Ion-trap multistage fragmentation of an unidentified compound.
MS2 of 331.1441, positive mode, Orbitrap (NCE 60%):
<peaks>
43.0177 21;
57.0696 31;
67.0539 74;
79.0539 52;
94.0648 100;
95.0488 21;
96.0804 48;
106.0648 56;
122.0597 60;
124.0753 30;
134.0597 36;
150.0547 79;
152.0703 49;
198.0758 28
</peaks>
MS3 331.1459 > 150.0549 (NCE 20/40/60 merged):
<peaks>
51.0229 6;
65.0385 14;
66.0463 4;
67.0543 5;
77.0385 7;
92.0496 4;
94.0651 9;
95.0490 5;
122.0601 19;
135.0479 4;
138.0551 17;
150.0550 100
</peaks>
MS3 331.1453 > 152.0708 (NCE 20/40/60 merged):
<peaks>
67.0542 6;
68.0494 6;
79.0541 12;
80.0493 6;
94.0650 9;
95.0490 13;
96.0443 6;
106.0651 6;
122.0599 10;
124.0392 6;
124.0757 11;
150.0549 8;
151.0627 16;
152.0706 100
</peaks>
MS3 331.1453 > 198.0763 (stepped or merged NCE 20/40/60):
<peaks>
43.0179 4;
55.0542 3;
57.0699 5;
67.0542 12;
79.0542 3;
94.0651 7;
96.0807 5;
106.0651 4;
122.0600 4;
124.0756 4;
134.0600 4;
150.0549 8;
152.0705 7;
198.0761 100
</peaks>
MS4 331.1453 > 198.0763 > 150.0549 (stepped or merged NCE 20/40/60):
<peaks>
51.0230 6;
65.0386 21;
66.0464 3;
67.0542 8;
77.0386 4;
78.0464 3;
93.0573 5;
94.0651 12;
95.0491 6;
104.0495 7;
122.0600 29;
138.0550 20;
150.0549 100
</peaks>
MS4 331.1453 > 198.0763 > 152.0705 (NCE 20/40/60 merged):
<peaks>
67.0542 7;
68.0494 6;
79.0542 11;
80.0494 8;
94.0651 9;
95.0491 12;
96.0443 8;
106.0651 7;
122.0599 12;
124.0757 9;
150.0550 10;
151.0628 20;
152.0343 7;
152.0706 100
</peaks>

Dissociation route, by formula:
C18H20FN2O3+ -(C10H12FNO)-> C8H8NO2+
C18H20FN2O3+ -(C10H10FNO)-> C8H10NO2+
1. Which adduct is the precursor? [M+H]+
2. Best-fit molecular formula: C18H19FN2O3
3. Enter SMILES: O=C(c1coc(C2CCOCC2)n1)N1CCCc2ccc(F)cc21
